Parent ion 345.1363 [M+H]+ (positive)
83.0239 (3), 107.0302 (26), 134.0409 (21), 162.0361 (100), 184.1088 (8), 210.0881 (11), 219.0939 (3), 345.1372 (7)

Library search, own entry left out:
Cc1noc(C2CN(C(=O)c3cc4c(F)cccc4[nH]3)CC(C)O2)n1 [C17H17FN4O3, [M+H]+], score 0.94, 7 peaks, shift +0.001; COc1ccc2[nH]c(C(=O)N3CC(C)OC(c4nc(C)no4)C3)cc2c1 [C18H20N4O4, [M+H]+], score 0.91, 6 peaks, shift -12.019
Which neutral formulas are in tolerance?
C17H17FN4O3 (+1.6 ppm), C16H21FO7 (+5.5 ppm), C15H14F2N8 (-5.6 ppm); 72 CHNOPSFCl formulas within 10 ppm
State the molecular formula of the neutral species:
C17H17FN4O3
Proposed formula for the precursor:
C17H18FN4O3+
Which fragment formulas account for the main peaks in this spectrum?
210.0881 C9H12N3O3+, 162.0361 C9H5FNO+, 134.0409 C8H5FN+
Structural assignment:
Cc1noc(C2CN(C(=O)c3cc4cc(F)ccc4[nH]3)CC(C)O2)n1
MS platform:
Bruker timsTOF Pro 2
Which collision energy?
stepped 20/40/60 eV
CCS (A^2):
180.4
